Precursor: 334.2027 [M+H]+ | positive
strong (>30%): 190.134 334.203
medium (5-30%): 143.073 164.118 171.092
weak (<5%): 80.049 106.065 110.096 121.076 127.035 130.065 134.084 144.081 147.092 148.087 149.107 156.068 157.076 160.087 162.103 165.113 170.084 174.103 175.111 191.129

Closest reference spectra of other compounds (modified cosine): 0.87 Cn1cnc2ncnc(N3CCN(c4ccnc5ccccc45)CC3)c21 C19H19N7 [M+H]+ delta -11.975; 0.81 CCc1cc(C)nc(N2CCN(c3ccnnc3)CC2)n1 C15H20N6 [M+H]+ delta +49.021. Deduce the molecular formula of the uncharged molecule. C20H23N5. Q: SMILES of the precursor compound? Cc1nc(C)c(C)c(N2CCN(c3ccnc4ccccc34)CC2)n1. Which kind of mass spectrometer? Orbitrap ID-X. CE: stepped or merged NCE 20/45/60.
